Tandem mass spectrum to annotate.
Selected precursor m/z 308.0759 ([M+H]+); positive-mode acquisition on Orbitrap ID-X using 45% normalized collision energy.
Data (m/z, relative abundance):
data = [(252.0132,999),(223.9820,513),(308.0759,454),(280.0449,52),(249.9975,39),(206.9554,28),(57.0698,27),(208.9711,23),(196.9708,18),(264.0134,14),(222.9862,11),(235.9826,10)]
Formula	C14H18BrN3
Smiles	CCCCN(CC)c1ncnc2ccc(Br)cc12
Name	6-bromo-N-butyl-N-ethylquinazolin-4-amine
